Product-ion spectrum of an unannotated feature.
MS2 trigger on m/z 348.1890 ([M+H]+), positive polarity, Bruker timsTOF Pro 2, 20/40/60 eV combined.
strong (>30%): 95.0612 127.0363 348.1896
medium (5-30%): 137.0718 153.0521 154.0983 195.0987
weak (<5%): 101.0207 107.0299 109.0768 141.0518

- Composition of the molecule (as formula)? C19H23F2N3O
- Structural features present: amide; benzene ring; pyrazole; aryl fluoride
- Molecular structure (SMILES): Cn1nccc1CCC(=O)NC1(c2ccc(F)cc2F)CCCCC1
